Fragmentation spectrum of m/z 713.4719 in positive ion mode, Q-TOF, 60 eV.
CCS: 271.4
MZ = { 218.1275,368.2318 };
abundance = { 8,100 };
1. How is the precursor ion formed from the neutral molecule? [2M+Na]+
2. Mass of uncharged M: 345.2416
3. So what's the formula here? C20H31N3O2
4. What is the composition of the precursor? C40H62N6NaO4+
5. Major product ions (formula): 368.2318 C20H31N3NaO2+, 218.1275 C10H17N3NaO+
6. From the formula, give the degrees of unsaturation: 7
7. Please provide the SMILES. CCn1ccnc1C1OCCC1CNC(=O)C=C1CCC(C)(C)CC1
